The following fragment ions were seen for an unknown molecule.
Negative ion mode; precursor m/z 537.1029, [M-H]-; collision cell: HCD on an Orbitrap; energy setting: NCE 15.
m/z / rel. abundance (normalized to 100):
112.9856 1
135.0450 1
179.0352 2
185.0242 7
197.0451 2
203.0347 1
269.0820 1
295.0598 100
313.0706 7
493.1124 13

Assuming [M-H]-, what neutral mass results? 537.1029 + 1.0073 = 538.1102 Da.
Searched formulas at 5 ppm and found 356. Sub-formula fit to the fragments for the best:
C17H19F4N8O6P +0.1 ppm, 100%
C26H17F3N4O6 +0.3 ppm, 100%
C27H22O12 -1.8 ppm, 99%
Coverage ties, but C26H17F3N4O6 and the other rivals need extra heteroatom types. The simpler C27H22O12 is right (-1.8 ppm; RDBE 17).
Key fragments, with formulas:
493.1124 C26H21O10-, loss of carbon dioxide (CO2)
313.0706 C17H13O6-, loss of C10H8O6
295.0598 C17H11O5-, loss of C10H10O7
185.0242 C11H5O3-, loss of C16H16O9
Cleavage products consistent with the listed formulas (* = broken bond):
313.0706 *C1c2c(C=CC(=O)O)ccc(O)c2OC1c1ccc(O)c(O)c1
The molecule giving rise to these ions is C(c1ccc(O)c(O)c1)C(OC(=O)C1c2c(C=CC(=O)O)ccc(O)c2OC1c1ccc(O)c(O)c1)C(=O)O (C27H22O12).
